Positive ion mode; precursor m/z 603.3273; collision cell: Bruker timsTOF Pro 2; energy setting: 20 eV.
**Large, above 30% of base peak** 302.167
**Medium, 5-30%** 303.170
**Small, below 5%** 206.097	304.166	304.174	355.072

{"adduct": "[2M+H]+", "formula": "C17H20FN3O", "precursor_ion": "C34H41F2N6O2+", "smiles": "Cc1n[nH]c(C)c1C1CCCN1C(=O)Cc1cccc(F)c1"}
